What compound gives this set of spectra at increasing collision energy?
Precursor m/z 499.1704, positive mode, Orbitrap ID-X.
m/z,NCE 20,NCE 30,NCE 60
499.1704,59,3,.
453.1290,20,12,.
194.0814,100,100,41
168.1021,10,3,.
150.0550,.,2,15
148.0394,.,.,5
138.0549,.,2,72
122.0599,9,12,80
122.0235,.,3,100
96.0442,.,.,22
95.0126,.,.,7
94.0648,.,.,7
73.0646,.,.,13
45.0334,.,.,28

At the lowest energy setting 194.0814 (C10H12NO3+) is the base peak; at the highest, 122.0235 (C6H4NO2+) is.
What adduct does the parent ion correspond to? [M+H]+. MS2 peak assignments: 453.1290 C22H16F3N6O2+; 194.0814 C10H12NO3+; 150.0550 C8H8NO2+; 138.0549 C7H8NO2+; 122.0599 C7H8NO+; 122.0235 C6H4NO2+; 96.0442 C5H6NO+; 73.0646 C4H9O+. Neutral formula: C24H21F3N6O3. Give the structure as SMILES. CCOCCn1cc(C(=O)Nc2ccc(-n3nc(-c4cccnc4)cc3C(F)(F)F)cn2)ccc1=O.
